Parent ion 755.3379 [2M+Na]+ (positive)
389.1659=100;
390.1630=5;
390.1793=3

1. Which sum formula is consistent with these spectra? C19H24F2N2O3
2. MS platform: Bruker timsTOF Pro 2
3. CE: 20 eV
4. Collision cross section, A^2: 262.0
